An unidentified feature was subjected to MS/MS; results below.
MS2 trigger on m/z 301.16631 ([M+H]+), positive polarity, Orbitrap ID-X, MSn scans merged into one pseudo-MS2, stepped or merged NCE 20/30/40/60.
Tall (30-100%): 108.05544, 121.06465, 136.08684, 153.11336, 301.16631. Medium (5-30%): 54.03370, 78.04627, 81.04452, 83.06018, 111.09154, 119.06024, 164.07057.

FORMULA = C16H20N4O2
SMILES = CCn1ncc(C=NNC(=O)Cc2ccc(OC)cc2)c1C
